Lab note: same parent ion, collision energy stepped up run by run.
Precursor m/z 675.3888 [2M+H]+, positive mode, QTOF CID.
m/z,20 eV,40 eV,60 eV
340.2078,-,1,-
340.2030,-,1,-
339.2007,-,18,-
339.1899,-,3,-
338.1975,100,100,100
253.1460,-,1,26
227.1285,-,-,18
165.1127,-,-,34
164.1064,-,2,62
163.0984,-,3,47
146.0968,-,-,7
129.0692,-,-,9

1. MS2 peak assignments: 338.1975 C19H24N5O+; 253.1460 C15H17N4+; 227.1285 C13H15N4+; 165.1127 C8H13N4+; 163.0984 C8H11N4+
2. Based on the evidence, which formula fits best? C19H23N5O
3. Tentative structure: n1nc(C2CC2)n2c1CN(C(C(=O)NC1CC1)c1ccccc1)CC2
4. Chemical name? N-cyclopropyl-2-{3-cyclopropyl-5H,6H,7H,8H-[1,2,4]triazolo[4,3-a]pyrazin-7-yl}-2-phenylacetamide
